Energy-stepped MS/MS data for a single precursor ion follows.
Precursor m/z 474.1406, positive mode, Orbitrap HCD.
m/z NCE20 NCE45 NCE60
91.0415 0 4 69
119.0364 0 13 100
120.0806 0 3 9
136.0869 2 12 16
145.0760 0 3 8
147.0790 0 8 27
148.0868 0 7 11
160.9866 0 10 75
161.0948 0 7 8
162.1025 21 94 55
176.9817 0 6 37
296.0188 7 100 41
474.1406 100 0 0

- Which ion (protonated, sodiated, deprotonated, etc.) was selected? [M+H]+
- State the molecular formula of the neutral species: C22H21F2N5O3S
- Write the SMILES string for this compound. Nc1nccc(C2CCCN(C(=O)c3cccc(NS(=O)(=O)c4ccc(F)c(F)c4)c3)C2)n1
